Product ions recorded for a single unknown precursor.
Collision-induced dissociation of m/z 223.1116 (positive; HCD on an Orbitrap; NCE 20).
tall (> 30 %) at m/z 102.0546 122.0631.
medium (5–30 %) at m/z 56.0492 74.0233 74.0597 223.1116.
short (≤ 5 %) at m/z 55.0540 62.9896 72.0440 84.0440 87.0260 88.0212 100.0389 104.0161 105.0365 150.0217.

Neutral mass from [M+H]+: 223.1116 - 1.0073 = 222.1043 Da.
5 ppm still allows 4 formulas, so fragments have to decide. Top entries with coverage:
C6H12F2N6O +1.2 ppm, 25%
C8H16ClFN4 -1.9 ppm, 12%
C8H18N2O3S +2.3 ppm, 100%
Evidence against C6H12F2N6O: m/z 102.0546 is matched only by C4H8NO2+ from C8H18N2O3S.
Fragment-based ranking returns C8H18N2O3S; error = +2.3 ppm, RDBE = 1.
Explaining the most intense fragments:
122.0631 C4H12NOS+, loss of C4H7NO2
102.0546 C4H8NO2+, loss of C4H11NOS
74.0597 C3H8NO+, loss of C5H11NO2S
74.0233 C2H4NO2+, loss of C6H15NOS
56.0492 C3H6N+, loss of C5H13NO3S
The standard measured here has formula C8H18N2O3S and structure CCCCS(=N)(=O)CCC(N)C(=O)O.
Some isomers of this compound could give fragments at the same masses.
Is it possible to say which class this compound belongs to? Carboxylic acids and derivatives / Amino acids, peptides, and analogues
